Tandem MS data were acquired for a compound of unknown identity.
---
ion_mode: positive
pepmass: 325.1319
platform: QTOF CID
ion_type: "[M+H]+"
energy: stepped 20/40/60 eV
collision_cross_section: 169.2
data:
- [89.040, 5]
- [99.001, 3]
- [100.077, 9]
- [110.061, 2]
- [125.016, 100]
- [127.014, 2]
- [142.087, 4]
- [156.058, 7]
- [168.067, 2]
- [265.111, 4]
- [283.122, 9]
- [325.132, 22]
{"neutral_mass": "324.1241", "precursor_ion": "C16H22ClN2O3+", "fragments": "283.122 C14H20ClN2O2+, 156.058 C8H11ClN+, 125.016 C7H6Cl+, 100.077 C5H10NO+, 89.040 C7H5+", "neutral_losses": "C2H2O (ketene) to 283.122", "diagnostic_ions": "125.016 = chlorobenzyl", "formula": "C16H21ClN2O3", "rdbe": "7", "groups": "amide, alcohol, benzene ring, piperidine, aryl chloride", "name": "1-acetyl-N-[(2-chlorophenyl)methyl]-3-hydroxy-N-methylpiperidine-3-carboxamide", "smiles": "C1(O)(C(=O)N(C)Cc2ccccc2Cl)CCCN(C(C)=O)C1"}
